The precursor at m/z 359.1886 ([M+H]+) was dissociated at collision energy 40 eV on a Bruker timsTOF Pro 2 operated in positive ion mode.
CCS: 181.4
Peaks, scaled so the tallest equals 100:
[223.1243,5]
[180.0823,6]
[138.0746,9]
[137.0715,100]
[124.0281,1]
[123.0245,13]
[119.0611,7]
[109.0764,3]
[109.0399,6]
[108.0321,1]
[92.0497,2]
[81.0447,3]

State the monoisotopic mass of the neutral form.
358.1805
Fragment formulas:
223.1243 C12H16FN2O+; 180.0823 C10H11FNO+; 137.0715 C7H9N2O+; 123.0245 C7H4FO+; 109.0764 C6H9N2+; 109.0399 C5H5N2O+
Interpret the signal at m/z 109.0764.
C6H9N2+
Lost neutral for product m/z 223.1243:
C7H8N2O
Give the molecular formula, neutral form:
C19H23FN4O2
Compound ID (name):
1-(4-fluorobenzoyl)-4-(5-propyl-1H-pyrazole-4-carbonyl)-1,4-diazepane
Best-matching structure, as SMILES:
CCCc1[nH]ncc1C(=O)N1CCCN(C(=O)c2ccc(F)cc2)CC1
